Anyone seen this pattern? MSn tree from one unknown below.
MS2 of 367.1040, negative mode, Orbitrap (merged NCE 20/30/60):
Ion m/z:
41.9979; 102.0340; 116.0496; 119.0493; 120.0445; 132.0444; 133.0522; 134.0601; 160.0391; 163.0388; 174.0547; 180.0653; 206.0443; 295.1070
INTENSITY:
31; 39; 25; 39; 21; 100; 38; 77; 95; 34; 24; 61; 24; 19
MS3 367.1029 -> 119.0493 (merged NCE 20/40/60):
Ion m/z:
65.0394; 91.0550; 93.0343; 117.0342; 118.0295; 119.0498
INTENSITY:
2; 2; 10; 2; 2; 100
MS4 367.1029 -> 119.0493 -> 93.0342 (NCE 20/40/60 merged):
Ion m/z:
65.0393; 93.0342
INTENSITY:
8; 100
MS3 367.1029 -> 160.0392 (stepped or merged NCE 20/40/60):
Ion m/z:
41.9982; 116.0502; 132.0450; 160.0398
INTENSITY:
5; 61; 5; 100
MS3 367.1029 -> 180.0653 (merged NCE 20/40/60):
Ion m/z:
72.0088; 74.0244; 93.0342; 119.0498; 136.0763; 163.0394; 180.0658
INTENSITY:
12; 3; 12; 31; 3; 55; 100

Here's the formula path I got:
C18H15N4O5- -(C10H8N4O4)-> C8H7O- -(C2H2)-> C6H5O-
How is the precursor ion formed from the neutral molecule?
[M-H]-
What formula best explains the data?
C18H16N4O5
Putative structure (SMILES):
O=C(Cn1nnc2ccccc2c1=O)NC(Cc1ccc(O)cc1)C(=O)O
